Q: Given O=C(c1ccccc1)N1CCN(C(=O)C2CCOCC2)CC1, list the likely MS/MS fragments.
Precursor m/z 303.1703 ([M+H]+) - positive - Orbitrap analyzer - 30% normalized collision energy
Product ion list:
m/e | RA | annotation
:-: | :-: | :-:
43.018 | 3 | C2H3O+
57.070 | 5 | C4H9+
67.054 | 9 | C5H7+
85.064 | 30 | C5H9O+
105.033 | 100 | C7H5O+
148.076 | 3 | C9H10NO+
191.118 | 80 | C11H15N2O+
303.171 | 2 | C17H23N2O3+
